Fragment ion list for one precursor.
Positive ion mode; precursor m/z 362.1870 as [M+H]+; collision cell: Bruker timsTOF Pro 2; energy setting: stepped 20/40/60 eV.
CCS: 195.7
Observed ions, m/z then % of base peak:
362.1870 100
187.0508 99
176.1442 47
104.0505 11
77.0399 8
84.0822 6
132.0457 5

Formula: C22H23N3O2. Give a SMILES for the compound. Cc1ccccc1C1CCN(C(=O)c2nn(-c3ccccc3)cc2O)CC1.
